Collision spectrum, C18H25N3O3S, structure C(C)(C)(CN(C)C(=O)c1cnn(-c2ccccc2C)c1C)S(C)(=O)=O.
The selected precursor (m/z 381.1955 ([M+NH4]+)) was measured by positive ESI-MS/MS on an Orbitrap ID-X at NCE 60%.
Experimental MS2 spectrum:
70.065 100
82.065 94 C5H8N+
128.062 45
129.069 41
141.069 39
151.123 55
152.062 45
153.070 49
